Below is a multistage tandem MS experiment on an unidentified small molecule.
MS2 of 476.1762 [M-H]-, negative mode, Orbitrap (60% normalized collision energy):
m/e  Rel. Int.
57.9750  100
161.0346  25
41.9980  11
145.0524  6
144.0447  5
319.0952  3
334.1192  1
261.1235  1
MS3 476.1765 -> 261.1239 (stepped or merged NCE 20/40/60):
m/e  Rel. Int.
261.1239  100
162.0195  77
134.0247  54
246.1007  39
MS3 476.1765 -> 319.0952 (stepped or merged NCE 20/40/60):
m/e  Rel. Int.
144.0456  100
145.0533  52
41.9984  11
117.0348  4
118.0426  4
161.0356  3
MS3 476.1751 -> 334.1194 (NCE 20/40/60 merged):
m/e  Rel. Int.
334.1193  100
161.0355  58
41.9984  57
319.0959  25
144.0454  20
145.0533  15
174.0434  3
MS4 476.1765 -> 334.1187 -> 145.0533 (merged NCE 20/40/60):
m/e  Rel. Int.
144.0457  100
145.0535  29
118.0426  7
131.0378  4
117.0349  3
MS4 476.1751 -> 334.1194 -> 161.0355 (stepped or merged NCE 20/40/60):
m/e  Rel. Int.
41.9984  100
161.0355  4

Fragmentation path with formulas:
C25H26N5O3S- -(C7H13N2S)-> C18H13N3O3-
C25H26N5O3S- -(C6H10N2S)-> C19H16N3O3- -(C10H9N2O2)-> C9H7NO-
C25H26N5O3S- -(C6H10N2S)-> C19H16N3O3- -(C11H11NO)-> C8H5N2O2-
Determine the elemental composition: C25H27N5O3S
Top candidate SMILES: N(C(=O)c1nnc(CC(C)C)s1)c1cccc(C(=O)NCCc2c[nH]c3ccc(OC)cc23)c1
Record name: N-(3-{[2-(5-METHOXY-1H-INDOL-3-YL)ETHYL]CARBAMOYL}PHENYL)-5-(2-METHYLPROPYL)-1,3,4-THIADIAZOLE-2-CARBOXAMIDE
